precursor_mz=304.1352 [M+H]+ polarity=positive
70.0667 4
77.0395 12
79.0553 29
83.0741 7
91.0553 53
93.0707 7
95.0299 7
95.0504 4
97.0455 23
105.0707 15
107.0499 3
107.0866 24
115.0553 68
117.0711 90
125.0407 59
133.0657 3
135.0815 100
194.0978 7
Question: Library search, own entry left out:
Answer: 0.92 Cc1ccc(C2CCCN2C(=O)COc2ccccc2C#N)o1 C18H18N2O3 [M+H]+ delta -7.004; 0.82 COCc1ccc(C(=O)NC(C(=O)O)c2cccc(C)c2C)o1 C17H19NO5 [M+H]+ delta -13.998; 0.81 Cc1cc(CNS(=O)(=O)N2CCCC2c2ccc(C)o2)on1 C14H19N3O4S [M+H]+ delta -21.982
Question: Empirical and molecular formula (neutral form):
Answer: C17H18FNO3
Question: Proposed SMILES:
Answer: Cc1ccc(C2CCCN2C(=O)COc2ccccc2F)o1
Question: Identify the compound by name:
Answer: 2-(2-fluorophenoxy)-1-[2-(5-methylfuran-2-yl)pyrrolidin-1-yl]ethan-1-one
Question: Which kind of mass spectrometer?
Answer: Bruker timsTOF Pro 2
Question: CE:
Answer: 40 eV
